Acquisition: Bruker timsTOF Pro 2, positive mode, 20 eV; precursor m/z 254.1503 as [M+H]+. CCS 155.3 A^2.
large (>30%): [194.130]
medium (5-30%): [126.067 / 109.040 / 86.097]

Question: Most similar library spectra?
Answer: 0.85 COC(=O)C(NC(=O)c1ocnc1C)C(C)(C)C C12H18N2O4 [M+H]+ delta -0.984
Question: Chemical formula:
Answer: C12H19N3O3
Question: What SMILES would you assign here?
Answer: COC(=O)C(NC(=O)c1cc(C)n[nH]1)C(C)(C)C
